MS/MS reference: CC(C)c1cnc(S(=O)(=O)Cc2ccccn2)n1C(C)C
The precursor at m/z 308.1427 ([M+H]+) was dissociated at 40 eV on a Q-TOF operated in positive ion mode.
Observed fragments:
# Tall [above 30% of base peak]
92.050 [C6H6N+] / 93.058 [C6H7N+] / 111.092 [C6H11N2+]
# Medium [5-30%]
99.002 / 110.061 / 153.139 [C9H17N2+] / 160.088 / 202.135
